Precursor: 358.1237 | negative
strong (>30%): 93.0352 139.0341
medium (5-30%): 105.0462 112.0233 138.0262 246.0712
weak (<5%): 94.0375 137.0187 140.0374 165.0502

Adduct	[M-H]-
Formula	C18H21N3O3S
Fragments	139.0341 C6H7N2S-; 112.0233 C5H6NS-; 93.0352 C6H5O-
Smiles	O=C(CN1CC(O)C(Oc2ccccc2)C1)Nc1nc2c(s1)CCC2
Instrument	Bruker timsTOF Pro 2
Collision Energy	40 eV
Ccs	192.9
